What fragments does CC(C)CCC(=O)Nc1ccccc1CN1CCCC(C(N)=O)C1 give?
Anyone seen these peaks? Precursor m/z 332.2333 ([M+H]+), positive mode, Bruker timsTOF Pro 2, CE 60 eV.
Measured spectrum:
#mass/charge height Annotation
77.039 5 C6H5+
79.055 10 C6H7+
81.070 12 C6H9+
84.081 6 C5H10N+
91.055 4 C7H7+
106.066 100 C7H8N+
112.076 3 C6H10NO+
Ion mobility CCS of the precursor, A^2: 183.5
